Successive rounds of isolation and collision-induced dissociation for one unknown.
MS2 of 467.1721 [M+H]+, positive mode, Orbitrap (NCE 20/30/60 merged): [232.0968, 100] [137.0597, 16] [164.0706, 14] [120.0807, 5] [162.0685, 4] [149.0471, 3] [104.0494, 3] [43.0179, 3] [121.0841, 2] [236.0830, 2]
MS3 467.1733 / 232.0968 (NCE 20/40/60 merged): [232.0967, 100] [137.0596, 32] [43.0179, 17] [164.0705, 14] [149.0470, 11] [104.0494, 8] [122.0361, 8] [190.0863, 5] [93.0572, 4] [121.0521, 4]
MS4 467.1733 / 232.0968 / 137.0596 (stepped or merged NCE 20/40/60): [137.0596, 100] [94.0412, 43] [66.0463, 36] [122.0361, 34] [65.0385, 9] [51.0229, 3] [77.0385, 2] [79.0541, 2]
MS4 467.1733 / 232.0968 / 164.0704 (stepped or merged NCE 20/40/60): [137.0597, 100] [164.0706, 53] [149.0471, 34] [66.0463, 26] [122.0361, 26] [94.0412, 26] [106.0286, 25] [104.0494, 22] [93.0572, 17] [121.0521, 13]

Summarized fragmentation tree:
C24H24FN4O5+, minus C11H10FN3O2 gives C13H14NO3+, minus C5H5NO gives C8H9O2+
Which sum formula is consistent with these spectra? C24H23FN4O5
Canonical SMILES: COc1cccc(-c2nc(COC(=O)c3nnn(-c4ccc(C)c(F)c4)c3C)c(C)o2)c1OC
